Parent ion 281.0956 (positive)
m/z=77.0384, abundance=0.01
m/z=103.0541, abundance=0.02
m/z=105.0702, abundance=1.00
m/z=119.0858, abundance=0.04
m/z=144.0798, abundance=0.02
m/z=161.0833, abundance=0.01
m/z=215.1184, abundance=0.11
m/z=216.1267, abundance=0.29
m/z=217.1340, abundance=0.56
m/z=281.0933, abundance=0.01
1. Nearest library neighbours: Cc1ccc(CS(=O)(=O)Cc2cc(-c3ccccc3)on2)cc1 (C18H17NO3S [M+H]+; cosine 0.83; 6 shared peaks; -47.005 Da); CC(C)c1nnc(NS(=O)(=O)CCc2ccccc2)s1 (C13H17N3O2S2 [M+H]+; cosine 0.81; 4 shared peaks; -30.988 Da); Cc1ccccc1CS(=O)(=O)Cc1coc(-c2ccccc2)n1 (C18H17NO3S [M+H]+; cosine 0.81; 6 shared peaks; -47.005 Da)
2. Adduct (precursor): [M+H]+
3. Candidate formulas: C7H15F3N2O6 (+0.4 ppm), C13H16N2O3S (+0.6 ppm), C18H13FO2 (-5.8 ppm), C10H15ClF2N4O (-6.9 ppm); 35 CHNOPSFCl formulas within 10 ppm
4. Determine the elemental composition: C13H16N2O3S
5. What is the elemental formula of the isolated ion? C13H17N2O3S+
6. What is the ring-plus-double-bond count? 7
7. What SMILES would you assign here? CCc1nnc(CS(=O)(=O)Cc2cccc(C)c2)o1
8. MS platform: Bruker timsTOF Pro 2
9. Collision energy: 20 eV
10. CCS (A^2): 157.6
